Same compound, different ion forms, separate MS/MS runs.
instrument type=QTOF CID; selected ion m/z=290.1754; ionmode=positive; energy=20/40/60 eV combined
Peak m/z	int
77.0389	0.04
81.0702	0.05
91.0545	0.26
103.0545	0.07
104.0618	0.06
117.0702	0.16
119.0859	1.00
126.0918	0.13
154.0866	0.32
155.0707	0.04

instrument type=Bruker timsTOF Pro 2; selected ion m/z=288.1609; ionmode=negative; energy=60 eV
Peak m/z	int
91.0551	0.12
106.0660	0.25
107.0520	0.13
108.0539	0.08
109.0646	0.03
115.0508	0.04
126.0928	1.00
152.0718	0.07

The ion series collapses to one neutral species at 289.1681 from 290.1754 as [M+H]+; 289.1682 from 288.1609 as [M-H]-.
formula: C17H23NO3
fragments: from the [M+H]+ precursor, 154.0866 C8H12NO2+, 126.0918 C7H12NO+, 119.0859 C9H11+, 117.0702 C9H9+, 91.0545 C7H7+
smiles: Cc1ccccc1C(C)NC(=O)C1CCCC(C(=O)O)C1
